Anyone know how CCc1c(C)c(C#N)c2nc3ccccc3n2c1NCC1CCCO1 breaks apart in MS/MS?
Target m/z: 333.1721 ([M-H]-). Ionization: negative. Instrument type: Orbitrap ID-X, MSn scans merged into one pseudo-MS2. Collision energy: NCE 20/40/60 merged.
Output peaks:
180.0566 11
181.0644 3
182.0721 23
206.0721 32 C13H8N3-
207.0800 6 C13H9N3-
208.0877 76 C13H10N3-
209.0592 11
219.0674 6 C13H7N4-
220.0878 24 C14H10N3-
233.0829 5 C14H9N4-
245.0828 3 C15H9N4-
333.1719 100 C20H21N4O-
